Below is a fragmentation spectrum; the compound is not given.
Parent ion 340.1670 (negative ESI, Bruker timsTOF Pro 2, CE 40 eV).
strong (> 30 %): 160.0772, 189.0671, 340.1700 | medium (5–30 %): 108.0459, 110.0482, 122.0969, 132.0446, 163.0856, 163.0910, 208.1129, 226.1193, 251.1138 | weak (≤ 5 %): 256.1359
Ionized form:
[M-H]-
Determine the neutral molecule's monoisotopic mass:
341.1739
Write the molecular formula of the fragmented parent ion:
C19H22N3O3-
Annotate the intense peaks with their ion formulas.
189.0671 C10H9N2O2-; 160.0772 C10H10NO-; 132.0446 C8H6NO-
Formula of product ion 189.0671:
C10H9N2O2-
Fragment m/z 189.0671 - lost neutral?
C9H13NO
What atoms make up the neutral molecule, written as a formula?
C19H23N3O3
double_bond_equivalents:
10
Identify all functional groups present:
amide, benzene ring
Can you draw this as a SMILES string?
Cc1noc(C(NC(=O)c2ccc3c(c2)CCC3)C2CCOCC2)n1
